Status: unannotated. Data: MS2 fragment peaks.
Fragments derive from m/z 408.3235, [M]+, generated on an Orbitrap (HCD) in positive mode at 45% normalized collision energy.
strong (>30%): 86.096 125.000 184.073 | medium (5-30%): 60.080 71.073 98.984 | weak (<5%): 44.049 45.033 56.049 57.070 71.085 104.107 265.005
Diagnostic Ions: 184.073 = phosphocholine head group; 104.107 = choline; 60.080 = protonated trimethylamine; 57.070 = butyl cation
Formula: C21H47NO4P+
Np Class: Fatty acids / Glycerophospholipids / Glycerophosphocholines
Groups: quaternary ammonium; phosphate; long alkyl chain
Name: Miltefosine
Smiles: CCCCCCCCCCCCCCCCOP(=O)(O)OCC[N+](C)(C)C
